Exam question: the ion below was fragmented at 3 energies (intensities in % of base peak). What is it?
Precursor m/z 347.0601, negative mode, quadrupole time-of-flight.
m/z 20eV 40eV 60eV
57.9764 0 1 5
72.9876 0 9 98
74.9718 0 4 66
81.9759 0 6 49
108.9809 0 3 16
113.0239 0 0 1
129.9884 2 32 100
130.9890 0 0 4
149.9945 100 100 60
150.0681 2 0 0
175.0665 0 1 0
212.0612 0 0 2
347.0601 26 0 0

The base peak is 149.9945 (C3H2F2N3S-) when the collision energy is low and 129.9884 (C3HFN3S-) when it is high.
1. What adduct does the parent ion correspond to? [M-H]-
2. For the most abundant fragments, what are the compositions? 149.9945 C3H2F2N3S-; 129.9884 C3HFN3S-
3. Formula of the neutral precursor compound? C13H12F4N4OS
4. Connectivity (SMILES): CCC(NC(=O)Nc1nnc(C(F)F)s1)c1cc(F)ccc1F
